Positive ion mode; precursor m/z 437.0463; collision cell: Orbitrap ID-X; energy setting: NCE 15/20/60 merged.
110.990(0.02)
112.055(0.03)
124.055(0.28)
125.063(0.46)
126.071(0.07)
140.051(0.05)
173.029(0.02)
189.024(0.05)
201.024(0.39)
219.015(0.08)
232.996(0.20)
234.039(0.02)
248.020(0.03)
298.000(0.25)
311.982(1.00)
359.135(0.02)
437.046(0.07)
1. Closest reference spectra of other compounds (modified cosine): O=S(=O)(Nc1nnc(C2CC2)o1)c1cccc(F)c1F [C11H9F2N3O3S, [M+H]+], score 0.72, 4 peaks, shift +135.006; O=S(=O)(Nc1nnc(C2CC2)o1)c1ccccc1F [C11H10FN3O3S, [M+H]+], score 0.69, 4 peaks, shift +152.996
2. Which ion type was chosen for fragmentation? [M+H]+
3. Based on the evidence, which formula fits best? C19H17FN2O3S3
4. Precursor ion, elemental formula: C19H18FN2O3S3+
5. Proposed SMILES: CSc1cccc(NC(=O)c2sccc2S(=O)(=O)N(C)c2ccc(F)cc2)c1
